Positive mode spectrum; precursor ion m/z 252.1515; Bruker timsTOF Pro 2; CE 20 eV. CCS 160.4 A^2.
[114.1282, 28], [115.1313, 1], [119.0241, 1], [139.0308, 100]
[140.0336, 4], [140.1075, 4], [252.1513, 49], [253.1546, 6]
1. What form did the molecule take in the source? [M+H]+
2. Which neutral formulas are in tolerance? C13H18FN3O (+3.3 ppm), C16H17N3 (+7.9 ppm), C6H15F2N9 (+9.5 ppm); 8 CHNOPSFCl formulas within 10 ppm
3. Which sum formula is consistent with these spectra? C13H18FN3O
4. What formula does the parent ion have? C13H19FN3O+
5. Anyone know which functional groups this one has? urea; pyridine; aryl fluoride
6. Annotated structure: CC1CCCCN(C(=O)Nc2ccc(F)nc2)C1
7. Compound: N-(6-fluoropyridin-3-yl)-3-methylazepane-1-carboxamide
